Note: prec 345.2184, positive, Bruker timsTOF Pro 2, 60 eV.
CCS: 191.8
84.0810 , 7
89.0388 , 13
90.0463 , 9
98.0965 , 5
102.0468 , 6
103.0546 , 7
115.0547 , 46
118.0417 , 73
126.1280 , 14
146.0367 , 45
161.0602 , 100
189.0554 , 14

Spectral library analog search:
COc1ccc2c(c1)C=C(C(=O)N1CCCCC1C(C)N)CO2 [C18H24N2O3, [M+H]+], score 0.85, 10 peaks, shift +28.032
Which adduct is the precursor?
[M+H]+
MONOISOTOPIC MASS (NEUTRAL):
344.2100
Formula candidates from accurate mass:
C17H29FN2O4 (0.0 ppm), C18H33O4P (-1.5 ppm), C20H28N2O3 (+3.3 ppm), C17H32N2O3S (-6.5 ppm), C15H28F4N2O2 (+7.1 ppm); 26 CHNOPSFCl formulas within 10 ppm
Candidate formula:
C20H28N2O3
Fragment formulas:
189.0554 C11H9O3+, 161.0602 C10H9O2+, 146.0367 C9H6O2+, 126.1280 C8H16N+, 118.0417 C8H6O+, 115.0547 C9H7+, 90.0463 C7H6+, 89.0388 C7H5+
Which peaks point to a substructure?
84.0810 = tetrahydropyridinium (piperidine type)
Detected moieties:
amide; methoxy; tertiary amine; benzene ring; piperidine
Elucidated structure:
CCCN1CCC(N(C)C(=O)C2=Cc3cccc(OC)c3OC2)CC1
